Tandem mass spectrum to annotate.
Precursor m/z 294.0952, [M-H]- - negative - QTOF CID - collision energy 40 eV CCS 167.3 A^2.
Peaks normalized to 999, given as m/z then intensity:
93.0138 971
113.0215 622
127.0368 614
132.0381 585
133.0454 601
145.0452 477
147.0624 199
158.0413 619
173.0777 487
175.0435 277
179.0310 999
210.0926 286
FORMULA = C15H15F2NO3
SMILES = O=C(O)CN(C(=O)C1CC1c1cc(F)ccc1F)C1CC1
